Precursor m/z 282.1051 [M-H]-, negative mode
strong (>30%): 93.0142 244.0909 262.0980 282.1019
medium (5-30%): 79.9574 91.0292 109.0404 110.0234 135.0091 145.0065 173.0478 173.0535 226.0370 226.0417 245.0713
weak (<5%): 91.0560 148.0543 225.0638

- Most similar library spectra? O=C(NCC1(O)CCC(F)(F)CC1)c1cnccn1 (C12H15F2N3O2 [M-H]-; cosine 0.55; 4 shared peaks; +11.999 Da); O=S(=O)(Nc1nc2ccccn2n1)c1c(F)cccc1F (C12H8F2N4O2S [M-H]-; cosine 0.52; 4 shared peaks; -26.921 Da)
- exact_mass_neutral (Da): 283.1132
- Molecular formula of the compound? C13H15F2N3O2
- Structural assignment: NC(=O)C1CN(Cc2c(F)cccc2F)CC1C(N)=O
- What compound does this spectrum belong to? 1-[(2,6-difluorophenyl)methyl]pyrrolidine-3,4-dicarboxamide
- Instrument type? Bruker timsTOF Pro 2
- Which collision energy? stepped 20/40/60 eV
- Collision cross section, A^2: 164.4
